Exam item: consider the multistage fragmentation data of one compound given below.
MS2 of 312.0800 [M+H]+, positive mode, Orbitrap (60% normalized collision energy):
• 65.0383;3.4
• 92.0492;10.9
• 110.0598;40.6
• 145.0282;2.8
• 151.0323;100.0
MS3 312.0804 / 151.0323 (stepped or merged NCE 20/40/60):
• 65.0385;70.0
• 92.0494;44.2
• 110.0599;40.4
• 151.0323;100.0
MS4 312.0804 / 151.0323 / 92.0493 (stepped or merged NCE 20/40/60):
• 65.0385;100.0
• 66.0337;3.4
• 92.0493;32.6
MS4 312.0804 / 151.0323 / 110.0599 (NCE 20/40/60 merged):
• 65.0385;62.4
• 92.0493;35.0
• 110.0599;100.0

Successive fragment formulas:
C16H14N3O2S+, minus C9H7NO2 gives C7H7N2S+, minus CHNS gives C6H6N+
formula: C16H13N3O2S
smiles: n1c(C)cccc1NC(=S)NC(=O)c1cc2ccccc2o1
name: N-[(6-methylpyridin-2-yl)carbamothioyl]-1-benzofuran-2-carboxamide
